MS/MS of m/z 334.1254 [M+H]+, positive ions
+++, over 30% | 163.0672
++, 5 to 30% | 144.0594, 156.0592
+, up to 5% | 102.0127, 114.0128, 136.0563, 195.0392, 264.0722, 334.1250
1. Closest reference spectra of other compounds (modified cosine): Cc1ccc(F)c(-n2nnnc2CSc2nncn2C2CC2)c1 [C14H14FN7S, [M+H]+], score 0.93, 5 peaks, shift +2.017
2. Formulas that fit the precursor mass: C11H17F2N7OS (-0.6 ppm), C14H16FN7S (+2.8 ppm), C10H16FN7O5 (-4.7 ppm), C13H23F4NS2 (-8.0 ppm); 61 CHNOPSFCl formulas within 10 ppm
3. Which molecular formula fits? C14H16FN7S
4. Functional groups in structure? thioether, benzene ring, aryl fluoride
5. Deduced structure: Cc1ccc(F)c(-n2nnnc2CSc2nncn2C(C)C)c1
6. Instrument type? Bruker timsTOF Pro 2
7. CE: 20 eV
8. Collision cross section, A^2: 179.1
